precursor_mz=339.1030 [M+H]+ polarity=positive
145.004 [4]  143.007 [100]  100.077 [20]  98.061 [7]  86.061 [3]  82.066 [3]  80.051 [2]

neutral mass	338.0946
candidate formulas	C11H17F2N4O4P (+0.5 ppm), C8H16ClFN10S (+1.3 ppm), C15H16ClFN4O2 (+3.4 ppm), C14H20ClFO6 (+7.3 ppm); 93 CHNOPSFCl formulas within 10 ppm
formula	C15H16ClFN4O2
diagnostic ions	100.077 = methylene-morpholinium
name	2-(2-chloro-6-fluorophenyl)-1-{2-[(1H-1,2,3-triazol-1-yl)methyl]morpholin-4-yl}ethan-1-one
smiles	O=C(Cc1c(F)cccc1Cl)N1CCOC(Cn2ccnn2)C1
instrument	Bruker timsTOF Pro 2
collision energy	40 eV
ccs	171.0
